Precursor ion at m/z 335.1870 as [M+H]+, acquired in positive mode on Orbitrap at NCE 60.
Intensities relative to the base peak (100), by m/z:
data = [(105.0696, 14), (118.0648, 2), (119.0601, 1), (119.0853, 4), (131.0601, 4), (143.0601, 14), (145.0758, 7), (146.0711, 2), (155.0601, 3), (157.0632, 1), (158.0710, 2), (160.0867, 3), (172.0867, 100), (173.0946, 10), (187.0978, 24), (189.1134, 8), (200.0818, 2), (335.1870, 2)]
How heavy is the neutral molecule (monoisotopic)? 334.1794
Determine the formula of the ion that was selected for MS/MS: C20H23N4O+
Give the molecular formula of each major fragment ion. 189.1134 C10H13N4+, 187.0978 C10H11N4+, 173.0946 C10H11N3+, 172.0867 C10H10N3+, 145.0758 C9H9N2+, 143.0601 C9H7N2+, 131.0601 C8H7N2+, 105.0696 C8H9+
Which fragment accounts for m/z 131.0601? C8H7N2+
Mass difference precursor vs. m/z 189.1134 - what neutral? C10H10O
Write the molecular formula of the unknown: C20H22N4O
Unsaturation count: 12
Does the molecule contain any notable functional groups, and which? amide, benzene ring, pyridine, pyrazole
Molecular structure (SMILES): Cc1ccccc1CCC(=O)NCc1ccc(-c2cnn(C)c2)nc1
